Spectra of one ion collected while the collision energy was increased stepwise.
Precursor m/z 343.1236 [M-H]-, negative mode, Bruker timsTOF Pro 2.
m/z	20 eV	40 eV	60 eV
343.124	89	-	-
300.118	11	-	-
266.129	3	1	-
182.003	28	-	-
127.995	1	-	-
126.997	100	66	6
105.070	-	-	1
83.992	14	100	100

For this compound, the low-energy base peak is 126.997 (C4H3N2OS-) and the high-energy base peak is 83.992 (C3H2NS-).
MS2 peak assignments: 300.118 C16H18N3OS-; 182.003 C6H4N3O2S-; 126.997 C4H3N2OS-; 83.992 C3H2NS-
Elemental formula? C17H20N4O2S
Suggested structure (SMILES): CCC1Cc2ccccc2CN1C(=O)NCc1nc(C(N)=O)cs1
